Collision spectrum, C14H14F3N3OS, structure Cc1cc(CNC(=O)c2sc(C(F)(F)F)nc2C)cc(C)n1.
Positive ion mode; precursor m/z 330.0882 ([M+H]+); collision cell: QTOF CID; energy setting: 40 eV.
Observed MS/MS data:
330.0888 = 1000 / 121.0883 = 977 / 108.0813 = 418 / 135.0923 = 416 / 193.9891 = 255 /
163.0873 = 222 / 120.0813 = 191 / 107.0734 = 45 / 202.1108 = 41 / 312.0786 = 37 /
106.0657 = 27 / 77.0394 = 22
Ion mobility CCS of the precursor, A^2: 179.6
